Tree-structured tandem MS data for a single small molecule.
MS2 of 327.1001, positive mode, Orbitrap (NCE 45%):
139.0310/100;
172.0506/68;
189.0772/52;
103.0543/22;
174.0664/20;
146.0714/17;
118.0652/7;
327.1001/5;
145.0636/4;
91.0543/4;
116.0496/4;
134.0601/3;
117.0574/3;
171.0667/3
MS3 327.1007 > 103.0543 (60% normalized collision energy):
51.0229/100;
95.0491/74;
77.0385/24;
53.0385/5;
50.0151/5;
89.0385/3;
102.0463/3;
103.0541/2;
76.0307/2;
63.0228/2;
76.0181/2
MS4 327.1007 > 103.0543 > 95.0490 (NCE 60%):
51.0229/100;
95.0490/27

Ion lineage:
C17H16ClN4O+ -(C9H9ClN4O)-> C8H7+
Q: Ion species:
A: [M+H]+
Q: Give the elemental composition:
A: C17H15ClN4O
Q: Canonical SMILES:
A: c1cc(C(C)NC(=O)c2cn[nH]c2-c2cccnc2)ccc1Cl
